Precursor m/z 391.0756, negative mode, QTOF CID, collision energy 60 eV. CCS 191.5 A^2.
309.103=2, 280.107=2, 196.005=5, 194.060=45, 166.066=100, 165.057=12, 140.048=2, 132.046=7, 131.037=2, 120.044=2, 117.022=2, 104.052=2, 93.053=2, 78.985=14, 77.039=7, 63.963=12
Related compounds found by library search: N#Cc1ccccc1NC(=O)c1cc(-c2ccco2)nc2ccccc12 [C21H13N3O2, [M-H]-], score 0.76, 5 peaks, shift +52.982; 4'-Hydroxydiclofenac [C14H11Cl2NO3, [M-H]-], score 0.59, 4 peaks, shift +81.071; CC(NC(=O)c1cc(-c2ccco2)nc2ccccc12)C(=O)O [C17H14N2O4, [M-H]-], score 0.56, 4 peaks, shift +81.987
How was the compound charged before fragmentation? [M-H]-
What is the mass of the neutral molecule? 392.0831
What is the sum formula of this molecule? C21H16N2O4S
MS2 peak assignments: 194.060 C13H8NO-; 166.066 C12H8N-; 78.985 CH3O2S-
Q: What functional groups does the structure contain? amide; sulfone; benzene ring; pyridine; furan
Proposed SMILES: CS(=O)(=O)c1ccccc1NC(=O)c1cc(-c2ccco2)nc2ccccc12
Best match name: 2-(furan-2-yl)-N-(2-methanesulfonylphenyl)quinoline-4-carboxamide
